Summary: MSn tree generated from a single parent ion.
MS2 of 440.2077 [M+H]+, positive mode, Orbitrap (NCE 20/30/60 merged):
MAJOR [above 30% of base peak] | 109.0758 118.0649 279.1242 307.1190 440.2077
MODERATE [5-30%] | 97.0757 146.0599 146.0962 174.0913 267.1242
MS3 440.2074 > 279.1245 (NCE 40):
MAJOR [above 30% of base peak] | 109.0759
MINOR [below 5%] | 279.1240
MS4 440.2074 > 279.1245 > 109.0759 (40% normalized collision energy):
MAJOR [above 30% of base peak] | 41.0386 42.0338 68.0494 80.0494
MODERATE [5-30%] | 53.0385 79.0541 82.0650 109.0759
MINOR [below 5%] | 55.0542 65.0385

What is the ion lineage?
C26H26N5O2+ -(C10H11NO)-> C16H15N4O+
- Candidate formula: C26H25N5O2
- Structural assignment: N1(C(=O)Cn2c(-n3nc(C)cc3C)nc(-c3ccccc3)cc2=O)CCCc2ccccc21
